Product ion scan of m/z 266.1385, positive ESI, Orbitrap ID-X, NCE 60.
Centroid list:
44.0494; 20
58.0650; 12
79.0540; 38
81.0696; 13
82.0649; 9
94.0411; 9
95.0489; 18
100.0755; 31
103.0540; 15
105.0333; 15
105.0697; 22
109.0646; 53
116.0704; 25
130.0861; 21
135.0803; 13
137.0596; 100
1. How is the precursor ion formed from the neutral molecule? [M+H]+
2. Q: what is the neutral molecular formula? C14H19NO4
3. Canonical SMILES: C1C(O)C(O)CN1CC1Cc2cc(OC)ccc2O1
